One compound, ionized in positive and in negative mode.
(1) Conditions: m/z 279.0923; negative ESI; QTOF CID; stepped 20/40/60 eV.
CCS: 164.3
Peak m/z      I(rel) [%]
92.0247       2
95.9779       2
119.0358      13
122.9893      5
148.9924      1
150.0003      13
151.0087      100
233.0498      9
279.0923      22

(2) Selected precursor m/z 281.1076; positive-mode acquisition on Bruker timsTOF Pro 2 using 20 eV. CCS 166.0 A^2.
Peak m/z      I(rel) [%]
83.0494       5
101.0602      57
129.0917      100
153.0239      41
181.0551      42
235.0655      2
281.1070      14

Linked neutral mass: 280.0996 from 279.0923 as [M-H]-, 280.1003 from 281.1076 as [M+H]+
Which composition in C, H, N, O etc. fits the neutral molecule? C12H16N4O2S. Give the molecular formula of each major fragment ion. from the [M+H]+ precursor, 181.0551 C7H9N4S+; 153.0239 C5H5N4S+; 129.0917 C7H13O2+; 101.0602 C5H9O2+; 83.0494 C5H7O+. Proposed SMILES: n1cnc2nc(SC(C)CCC(=O)OCC)[nH]c2c1.
